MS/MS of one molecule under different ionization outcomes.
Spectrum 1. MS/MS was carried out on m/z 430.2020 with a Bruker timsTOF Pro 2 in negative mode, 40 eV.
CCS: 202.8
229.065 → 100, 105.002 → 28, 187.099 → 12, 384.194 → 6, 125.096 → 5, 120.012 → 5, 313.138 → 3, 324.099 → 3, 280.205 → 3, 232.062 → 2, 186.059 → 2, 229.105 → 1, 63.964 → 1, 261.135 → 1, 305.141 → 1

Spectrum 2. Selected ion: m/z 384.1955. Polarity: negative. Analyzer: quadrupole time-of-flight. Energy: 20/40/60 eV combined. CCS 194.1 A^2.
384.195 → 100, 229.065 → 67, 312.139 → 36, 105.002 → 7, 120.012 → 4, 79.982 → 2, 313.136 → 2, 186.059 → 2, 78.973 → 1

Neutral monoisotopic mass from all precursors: 385.2038 from 430.2020 as [M+HCOO]-; 385.2028 from 384.1955 as [M-H]-.
Which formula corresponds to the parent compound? C18H31N3O4S. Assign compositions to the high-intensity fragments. from the [M+HCOO]- precursor, 384.194 C18H30N3O4S-; 229.065 C9H13N2O3S-; 125.096 C8H13O-; 120.012 C3H6NO2S-; 105.002 C3H5O2S-. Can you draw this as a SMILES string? O=C(NC1CCCN(S(=O)(=O)C2CC2)C1)N1CCCC(OC2CCC2)C1.
